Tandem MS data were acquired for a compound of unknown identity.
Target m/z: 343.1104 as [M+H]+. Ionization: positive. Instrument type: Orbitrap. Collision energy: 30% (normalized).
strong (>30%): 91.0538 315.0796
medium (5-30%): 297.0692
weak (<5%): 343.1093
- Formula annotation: C18H18N2O3S
- Any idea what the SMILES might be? CCOC(=O)c1sc(C)c2c(=O)n(Cc3ccccc3)c(C)nc12
- Molecule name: ethyl 3-benzyl-2,5-dimethyl-4-oxo-3,4-dihydrothieno[3,4-d]pyrimidine-7-carboxylate
